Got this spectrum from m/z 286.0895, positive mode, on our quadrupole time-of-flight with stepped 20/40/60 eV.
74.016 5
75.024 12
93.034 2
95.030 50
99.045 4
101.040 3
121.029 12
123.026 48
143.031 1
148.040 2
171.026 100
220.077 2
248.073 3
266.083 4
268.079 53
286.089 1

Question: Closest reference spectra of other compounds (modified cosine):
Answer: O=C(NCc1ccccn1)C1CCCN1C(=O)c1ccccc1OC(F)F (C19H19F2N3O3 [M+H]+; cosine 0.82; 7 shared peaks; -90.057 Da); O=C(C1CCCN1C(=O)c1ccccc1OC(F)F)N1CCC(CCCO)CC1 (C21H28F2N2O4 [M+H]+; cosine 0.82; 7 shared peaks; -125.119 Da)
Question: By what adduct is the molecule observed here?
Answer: [M+H]+
Question: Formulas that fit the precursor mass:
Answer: C11H16ClN5S (+2.6 ppm), C13H13F2NO4 (+3.4 ppm), C10H17F2NO4S (-8.5 ppm); 32 CHNOPSFCl formulas within 10 ppm
Question: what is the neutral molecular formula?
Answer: C13H13F2NO4
Question: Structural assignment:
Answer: O=C(NCC1(C(=O)O)CC1)c1ccccc1OC(F)F
Question: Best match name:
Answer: 1-({[2-(difluoromethoxy)phenyl]formamido}methyl)cyclopropane-1-carboxylic acid
